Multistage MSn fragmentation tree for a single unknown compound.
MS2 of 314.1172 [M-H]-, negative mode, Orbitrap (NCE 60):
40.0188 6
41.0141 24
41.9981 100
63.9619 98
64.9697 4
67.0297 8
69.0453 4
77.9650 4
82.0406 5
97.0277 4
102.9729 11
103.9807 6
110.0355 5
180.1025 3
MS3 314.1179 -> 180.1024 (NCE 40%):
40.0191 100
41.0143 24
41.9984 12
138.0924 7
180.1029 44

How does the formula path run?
C13H20N3O4S- -(C3H6N2O2S)-> C10H14NO2-
Give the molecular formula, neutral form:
C13H21N3O4S
SMILES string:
OC1(c2nc(CS(=O)(=O)NC3CC3)no2)CCC(C)CC1
